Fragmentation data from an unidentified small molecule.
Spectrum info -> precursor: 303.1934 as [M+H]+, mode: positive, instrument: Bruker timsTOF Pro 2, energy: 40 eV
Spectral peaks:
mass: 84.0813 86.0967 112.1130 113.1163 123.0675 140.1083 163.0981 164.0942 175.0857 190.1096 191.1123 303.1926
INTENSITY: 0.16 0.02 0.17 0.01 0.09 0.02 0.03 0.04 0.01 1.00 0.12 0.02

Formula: C15H22N6O
Smiles: CCc1cc(NC(C)C(=O)N2CCCCC2)n2ncnc2n1
